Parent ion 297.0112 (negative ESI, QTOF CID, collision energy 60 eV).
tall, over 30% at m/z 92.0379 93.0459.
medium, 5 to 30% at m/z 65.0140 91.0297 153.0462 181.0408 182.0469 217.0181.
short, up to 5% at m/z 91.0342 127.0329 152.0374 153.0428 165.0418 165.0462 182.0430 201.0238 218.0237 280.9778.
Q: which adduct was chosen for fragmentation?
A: [M-H]-
Q: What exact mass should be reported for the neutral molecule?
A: 298.0179
Q: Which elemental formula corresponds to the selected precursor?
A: C12H10ClN2O3S-
Q: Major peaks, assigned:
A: 280.9778 C11H6ClN2O3S-; 93.0459 C5H5N2-; 92.0379 C5H4N2-; 91.0297 C5H3N2-
Q: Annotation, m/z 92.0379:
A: C5H4N2-
Q: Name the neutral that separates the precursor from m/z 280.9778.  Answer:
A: CH4
Q: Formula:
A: C12H11ClN2O3S
Q: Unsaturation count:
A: 8
Q: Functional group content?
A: methoxy, aniline nitrogen, sulfonamide, benzene ring, pyridine, aryl chloride
Q: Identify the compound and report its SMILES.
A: COc1ccc(Cl)cc1S(=O)(=O)Nc1ccncc1
Q: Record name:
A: 5-chloro-2-methoxy-N-(pyridin-4-yl)benzene-1-sulfonamide
